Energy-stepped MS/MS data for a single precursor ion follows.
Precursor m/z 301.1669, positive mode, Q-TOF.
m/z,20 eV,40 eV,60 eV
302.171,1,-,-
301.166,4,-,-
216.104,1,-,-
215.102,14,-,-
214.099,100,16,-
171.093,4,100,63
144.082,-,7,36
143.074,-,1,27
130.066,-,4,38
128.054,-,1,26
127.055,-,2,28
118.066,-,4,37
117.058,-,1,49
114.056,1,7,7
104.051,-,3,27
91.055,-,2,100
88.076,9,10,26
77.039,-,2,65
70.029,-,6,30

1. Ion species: [M+H]+
2. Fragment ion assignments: 214.099 C12H12N3O+, 171.093 C11H11N2+, 88.076 C4H10NO+, 77.039 C6H5+, 70.029 C3H4NO+
3. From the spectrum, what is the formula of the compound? C16H20N4O2
4. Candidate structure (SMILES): O=C(NCCc1ccn(-c2ccccc2)n1)N1CCOCC1
5. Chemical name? N-[2-(1-phenyl-1H-pyrazol-3-yl)ethyl]morpholine-4-carboxamide
